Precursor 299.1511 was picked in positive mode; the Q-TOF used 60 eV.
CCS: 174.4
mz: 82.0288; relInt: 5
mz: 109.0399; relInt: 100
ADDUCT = [M+H]+
CANDIDATE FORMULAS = C11H21F3N4S (-0.3 ppm), C16H18N4O2 (+2.8 ppm), C8H22N6O4S (+5.0 ppm), C11H18F4N4O (+7.2 ppm); 28 CHNOPSFCl formulas within 10 ppm
FORMULA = C16H18N4O2
SMILES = Cc1c(C(=O)NCc2nc3ccccc3o2)cnn1C(C)C
